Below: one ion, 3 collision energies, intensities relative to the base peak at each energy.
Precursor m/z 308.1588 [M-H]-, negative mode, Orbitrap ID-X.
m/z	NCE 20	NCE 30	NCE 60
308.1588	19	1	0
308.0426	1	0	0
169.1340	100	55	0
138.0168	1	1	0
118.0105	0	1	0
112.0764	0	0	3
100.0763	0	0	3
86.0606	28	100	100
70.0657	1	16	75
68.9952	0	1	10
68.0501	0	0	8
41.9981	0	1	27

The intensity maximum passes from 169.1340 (C9H17N2O-) at low energy to 86.0606 (C4H8NO-) at high energy.
1. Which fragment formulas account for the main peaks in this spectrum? 169.1340 C9H17N2O-, 86.0606 C4H8NO-, 70.0657 C4H8N-, 41.9981 CNO-
2. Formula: C13H22F3N3O2
3. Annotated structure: CC(C)C(=O)N1CCCN(C(=O)NC(C)C(F)(F)F)CC1
